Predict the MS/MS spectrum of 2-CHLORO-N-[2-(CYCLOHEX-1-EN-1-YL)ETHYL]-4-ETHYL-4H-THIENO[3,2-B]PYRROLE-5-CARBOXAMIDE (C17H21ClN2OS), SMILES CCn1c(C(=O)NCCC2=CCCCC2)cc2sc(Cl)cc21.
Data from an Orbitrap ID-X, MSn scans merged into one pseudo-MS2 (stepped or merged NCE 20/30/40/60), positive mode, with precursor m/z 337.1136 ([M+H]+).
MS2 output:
121.0105/0.07,
128.9560/0.12,
148.0213/0.08 = C8H6NS+,
149.0291/0.27 = C8H7NS+,
155.9667/0.34 = C6H3ClNS+,
198.0137/0.08,
211.9930/1.00 = C9H7ClNOS+,
337.1133/0.08 = C17H22ClN2OS+
